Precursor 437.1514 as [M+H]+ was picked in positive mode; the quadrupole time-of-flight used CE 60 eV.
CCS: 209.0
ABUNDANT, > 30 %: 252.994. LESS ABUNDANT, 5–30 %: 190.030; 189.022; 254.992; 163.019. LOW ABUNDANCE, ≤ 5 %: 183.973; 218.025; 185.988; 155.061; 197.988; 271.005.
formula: C21H26Cl2N4O2
groups: amide; primary amine; benzene ring; piperidine; pyrazole; aryl chloride
name: 2-{1-[1-(2,4-dichlorophenyl)-5-methyl-1H-pyrazole-3-carbonyl]piperidin-4-yl}oxan-3-amine
smiles: Cc1cc(C(=O)N2CCC(C3OCCCC3N)CC2)nn1-c1ccc(Cl)cc1Cl
